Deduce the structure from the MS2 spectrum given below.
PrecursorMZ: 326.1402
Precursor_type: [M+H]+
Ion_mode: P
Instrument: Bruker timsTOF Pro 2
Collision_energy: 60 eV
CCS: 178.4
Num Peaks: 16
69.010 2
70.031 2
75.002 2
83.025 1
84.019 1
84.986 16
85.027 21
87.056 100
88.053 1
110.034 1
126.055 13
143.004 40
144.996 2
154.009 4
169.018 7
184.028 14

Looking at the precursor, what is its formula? C12H20N7O2S+
Fragment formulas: 184.028 C5H6N5OS+, 87.056 C3H7N2O+
Interpret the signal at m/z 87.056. C3H7N2O+
Neutral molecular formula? C12H19N7O2S
Detected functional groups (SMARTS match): phenol; urea; thioether
In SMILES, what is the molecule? c1(C)nn2c(SCCNC(=O)NC(C)(C)C)nnc2nc1O
